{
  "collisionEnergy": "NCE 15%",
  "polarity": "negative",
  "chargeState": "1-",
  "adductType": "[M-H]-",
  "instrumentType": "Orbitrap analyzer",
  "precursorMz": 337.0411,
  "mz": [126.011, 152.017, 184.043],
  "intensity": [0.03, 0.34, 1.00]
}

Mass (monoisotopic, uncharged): 338.0492. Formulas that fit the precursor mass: C18H11ClF4 (-0.5 ppm), C13H17ClFO5P (-0.7 ppm), C15H15ClN2O3S (-2.4 ppm), C16H10N4O3S (+3.0 ppm); 62 CHNOPSFCl formulas within 5 ppm. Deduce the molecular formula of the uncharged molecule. C15H15ClN2O3S. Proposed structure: COC(=O)c1c(NC(=O)Nc2cccc(Cl)c2)sc(C)c1C. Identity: methyl 2-{[(3-chloroanilino)carbonyl]amino}-4,5-dimethyl-3-thiophenecarboxylate.
